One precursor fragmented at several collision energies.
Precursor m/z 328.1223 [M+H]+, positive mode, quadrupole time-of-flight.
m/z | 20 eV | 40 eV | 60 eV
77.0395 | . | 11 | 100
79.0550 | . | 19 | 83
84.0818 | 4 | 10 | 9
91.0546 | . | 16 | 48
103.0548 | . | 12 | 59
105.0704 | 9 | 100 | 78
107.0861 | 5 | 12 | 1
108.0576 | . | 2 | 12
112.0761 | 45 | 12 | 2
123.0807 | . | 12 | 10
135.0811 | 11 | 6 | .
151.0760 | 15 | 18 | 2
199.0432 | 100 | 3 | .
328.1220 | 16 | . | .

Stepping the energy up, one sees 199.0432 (C9H11O3S+) lose its lead to 77.0395 (C6H5+).
{"fragments": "199.0432 C9H11O3S+; 135.0811 C9H11O+; 123.0807 C8H11O+; 112.0761 C6H10NO+; 107.0861 C8H11+; 105.0704 C8H9+; 103.0548 C8H7+; 91.0546 C7H7+", "formula": "C15H21NO5S", "smiles": "N(C)(C1CC(C(=O)O)C1)S(=O)(=O)c1c(C)cc(C)cc1OC", "name": "(1s,3s)-3-(N-methyl-2-methoxy-4,6-dimethylbenzenesulfonamido)cyclobutane-1-carboxylic acid"}
